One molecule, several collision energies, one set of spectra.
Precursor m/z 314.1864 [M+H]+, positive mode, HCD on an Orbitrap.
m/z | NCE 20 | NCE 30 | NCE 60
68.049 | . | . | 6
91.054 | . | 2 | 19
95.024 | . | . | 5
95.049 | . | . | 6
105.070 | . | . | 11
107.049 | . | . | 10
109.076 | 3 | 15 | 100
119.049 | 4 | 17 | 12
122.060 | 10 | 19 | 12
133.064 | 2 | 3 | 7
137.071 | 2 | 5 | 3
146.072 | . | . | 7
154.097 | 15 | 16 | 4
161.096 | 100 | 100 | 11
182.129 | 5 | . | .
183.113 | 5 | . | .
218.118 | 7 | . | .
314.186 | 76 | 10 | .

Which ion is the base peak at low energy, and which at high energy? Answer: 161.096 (C11H13O+) and 109.076 (C6H9N2+), respectively.
- Which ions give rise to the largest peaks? 161.096 C11H13O+; 154.097 C7H12N3O+; 122.060 C7H8NO+; 119.049 C8H7O+; 109.076 C6H9N2+; 107.049 C7H7O+; 105.070 C8H9+; 91.054 C7H7+
- What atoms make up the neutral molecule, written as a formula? C18H23N3O2
- 2D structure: Cc1n[nH]c(C)c1CC(=O)NC1CC(C)(C)Oc2ccccc21
